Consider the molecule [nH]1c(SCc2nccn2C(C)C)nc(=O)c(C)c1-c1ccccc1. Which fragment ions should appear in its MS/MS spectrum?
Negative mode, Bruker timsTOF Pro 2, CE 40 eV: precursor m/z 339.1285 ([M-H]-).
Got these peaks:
183.056, 2 (C11H7N2O-) / 185.072, 7 (C11H9N2O-) / 215.029, 100 (C11H7N2OS-) / 263.092, 4 / 296.074, 10 (C15H12N4OS-) / 339.131, 6 (C18H19N4OS-)
Ion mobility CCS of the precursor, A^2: 184.6
